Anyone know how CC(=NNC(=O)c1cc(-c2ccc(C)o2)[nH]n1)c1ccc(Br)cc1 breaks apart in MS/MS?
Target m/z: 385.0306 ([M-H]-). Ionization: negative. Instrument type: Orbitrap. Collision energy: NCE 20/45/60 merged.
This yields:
**large [above 30% of base peak]** 147.056 / 385.030 / 105.045
**medium [5-30%]** 78.918 / 41.998 / 106.029 / 119.061 / 367.021 / 65.014
**small [below 5%]** 357.024 / 325.009 / 174.043
